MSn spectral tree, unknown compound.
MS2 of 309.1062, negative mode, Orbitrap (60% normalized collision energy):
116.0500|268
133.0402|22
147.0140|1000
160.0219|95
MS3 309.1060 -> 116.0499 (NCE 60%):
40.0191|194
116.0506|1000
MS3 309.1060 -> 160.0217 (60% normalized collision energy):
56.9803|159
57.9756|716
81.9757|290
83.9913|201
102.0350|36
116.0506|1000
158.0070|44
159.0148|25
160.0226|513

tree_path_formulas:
C18H17N2OS- -(C10H11NOS)-> C8H6N-
C18H17N2OS- -(C9H11NO)-> C9H6NS-
Q: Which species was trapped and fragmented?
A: [M-H]-
Q: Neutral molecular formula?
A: C18H18N2OS
Q: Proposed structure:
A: Cc1cc(C)cc(NC(=O)CSc2c[nH]c3ccccc23)c1
